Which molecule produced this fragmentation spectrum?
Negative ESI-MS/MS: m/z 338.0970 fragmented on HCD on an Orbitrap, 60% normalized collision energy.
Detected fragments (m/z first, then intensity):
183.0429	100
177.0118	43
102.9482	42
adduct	[M-H]-
precursor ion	C18H16N3O2S-
formula	C18H17N3O2S
rdbe	12
groups	amide, thioether, benzene ring, furan
smiles	Cc1cc(C)cc(NC(=O)CSc2ccc(-c3ccco3)nn2)c1
